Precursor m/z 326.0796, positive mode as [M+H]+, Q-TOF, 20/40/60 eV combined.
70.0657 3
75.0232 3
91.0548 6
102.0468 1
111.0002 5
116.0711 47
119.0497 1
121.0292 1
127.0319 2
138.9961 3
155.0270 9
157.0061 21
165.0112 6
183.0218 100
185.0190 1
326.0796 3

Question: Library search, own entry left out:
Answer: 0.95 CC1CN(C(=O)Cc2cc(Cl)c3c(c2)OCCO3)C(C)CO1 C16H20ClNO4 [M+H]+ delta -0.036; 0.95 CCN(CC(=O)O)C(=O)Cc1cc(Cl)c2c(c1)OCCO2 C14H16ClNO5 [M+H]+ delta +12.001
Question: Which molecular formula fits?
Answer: C15H16ClNO5
Question: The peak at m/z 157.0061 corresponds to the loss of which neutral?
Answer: C8H11NO3
Question: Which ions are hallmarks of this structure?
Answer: 91.0548 = benzyl/tropylium
Question: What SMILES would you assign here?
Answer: O=C(O)CN(C(=O)Cc1cc(Cl)c2c(c1)OCCO2)C1CC1
